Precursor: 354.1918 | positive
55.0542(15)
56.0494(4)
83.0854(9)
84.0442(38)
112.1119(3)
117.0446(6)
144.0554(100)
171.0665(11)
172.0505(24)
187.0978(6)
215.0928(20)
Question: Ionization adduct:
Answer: [M+H]+
Question: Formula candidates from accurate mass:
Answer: C19H31NOS2 (-0.5 ppm), C15H28FNO7 (-1.3 ppm), C19H23N5O2 (-1.8 ppm), C18H27NO6 (+1.9 ppm), C12H28N5O5P (+4.9 ppm); 18 CHNOPSFCl formulas within 5 ppm
Question: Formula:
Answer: C19H23N5O2
Question: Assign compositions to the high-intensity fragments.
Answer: 172.0505 C9H6N3O+; 144.0554 C8H6N3+; 84.0442 C4H6NO+
Question: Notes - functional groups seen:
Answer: amide, lactam, pyridine, imidazole
Question: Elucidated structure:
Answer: O=C(NC1CCN(C2CCCCC2)C1=O)c1ccnc(-c2ncc[nH]2)c1
Question: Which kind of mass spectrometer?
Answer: Orbitrap ID-X
Question: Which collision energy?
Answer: 60% (normalized)
